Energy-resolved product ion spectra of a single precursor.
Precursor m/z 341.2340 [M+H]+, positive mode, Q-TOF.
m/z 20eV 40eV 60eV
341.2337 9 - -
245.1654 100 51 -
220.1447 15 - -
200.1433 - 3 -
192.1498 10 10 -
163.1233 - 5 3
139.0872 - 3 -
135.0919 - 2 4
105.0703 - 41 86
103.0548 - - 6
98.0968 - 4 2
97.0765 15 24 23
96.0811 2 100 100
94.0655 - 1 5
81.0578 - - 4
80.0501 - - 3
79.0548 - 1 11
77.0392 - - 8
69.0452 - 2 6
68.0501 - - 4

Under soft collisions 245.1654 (C15H21N2O+) leads; under hard collisions 96.0811 (C6H10N+) leads.
{"fragments": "245.1654 C15H21N2O+, 220.1447 C12H18N3O+, 192.1498 C11H18N3+, 105.0703 C8H9+, 97.0765 C5H9N2+, 96.0811 C6H10N+, 79.0548 C6H7+", "formula": "C20H28N4O", "smiles": "C1CCN(CC(=O)NCc2ccc(C)cc2)C(c2nccn2CC)C1"}
